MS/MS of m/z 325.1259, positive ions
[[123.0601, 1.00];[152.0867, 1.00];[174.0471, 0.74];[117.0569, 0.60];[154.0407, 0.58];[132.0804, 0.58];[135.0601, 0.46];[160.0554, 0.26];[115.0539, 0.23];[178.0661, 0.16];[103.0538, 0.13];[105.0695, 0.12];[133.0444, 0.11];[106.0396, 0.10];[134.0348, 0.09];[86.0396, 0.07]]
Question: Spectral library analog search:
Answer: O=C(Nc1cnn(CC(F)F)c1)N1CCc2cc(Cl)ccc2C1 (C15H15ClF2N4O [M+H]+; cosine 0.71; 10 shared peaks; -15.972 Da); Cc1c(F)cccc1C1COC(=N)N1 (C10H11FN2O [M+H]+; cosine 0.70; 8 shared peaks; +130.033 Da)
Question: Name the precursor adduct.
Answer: [M+H]+
Question: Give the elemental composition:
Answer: C15H15F3N4O
Question: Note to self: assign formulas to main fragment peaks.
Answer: 174.0471 C6H6F2N3O+; 152.0867 C9H11FN+; 123.0601 C8H8F+
Question: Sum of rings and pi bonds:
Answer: 9
Question: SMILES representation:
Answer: O=C(Nc1ccn(CC(F)F)n1)N1CCc2cc(F)ccc2C1
Question: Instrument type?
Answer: Orbitrap ID-X
Question: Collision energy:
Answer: NCE 60
